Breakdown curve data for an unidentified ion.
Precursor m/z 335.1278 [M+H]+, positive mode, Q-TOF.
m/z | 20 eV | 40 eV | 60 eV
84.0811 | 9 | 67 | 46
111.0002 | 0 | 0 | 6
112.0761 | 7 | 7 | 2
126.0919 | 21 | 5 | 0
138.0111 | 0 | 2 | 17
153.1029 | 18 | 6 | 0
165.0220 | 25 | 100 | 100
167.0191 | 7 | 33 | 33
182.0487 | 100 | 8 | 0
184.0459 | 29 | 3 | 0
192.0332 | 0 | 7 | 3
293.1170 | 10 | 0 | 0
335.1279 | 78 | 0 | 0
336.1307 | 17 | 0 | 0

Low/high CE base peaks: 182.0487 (C8H9ClN3+) / 165.0220 (C8H6ClN2+).
Fragments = 293.1170 C14H18ClN4O+; 182.0487 C8H9ClN3+; 165.0220 C8H6ClN2+; 153.1029 C8H13N2O+; 126.0919 C7H12NO+; 84.0811 C5H10N+
Formula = C16H19ClN4O2
Smiles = C=C(C)CC(NC(C)=O)C(=O)NCc1nc2cc(Cl)ccc2[nH]1
Name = N-[(5-chloro-1H-1,3-benzodiazol-2-yl)methyl]-2-acetamido-4-methylpent-4-enamide
